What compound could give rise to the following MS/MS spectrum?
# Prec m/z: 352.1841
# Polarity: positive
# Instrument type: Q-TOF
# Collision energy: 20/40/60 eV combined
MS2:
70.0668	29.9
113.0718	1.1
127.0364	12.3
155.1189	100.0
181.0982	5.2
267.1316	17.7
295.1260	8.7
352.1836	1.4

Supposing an [M+H]+ ion, M works out to 352.1841 - 1.0073 = 351.1768 Da.
Accurate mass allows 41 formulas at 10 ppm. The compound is C18H23F2N3O2 (+2.8 ppm, 8 rings plus double bonds).
Annotated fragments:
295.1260 C15H17F2N2O2+, loss of C3H7N
267.1316 C14H17F2N2O+, loss of C4H7NO
181.0982 C9H13N2O2+, loss of C9H11F2N
155.1189 C8H15N2O+, loss of C10H9F2NO
127.0364 C7H5F2+, loss of C11H19N3O2
70.0668 C4H8N+, loss of C14H16F2N2O2; pyrrolinium (proline/pyrrolidine immonium)
In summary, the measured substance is CCC(NC(=O)N1CCCC1C(=O)NC1CC1)c1cc(F)ccc1F, of composition C18H23F2N3O2.
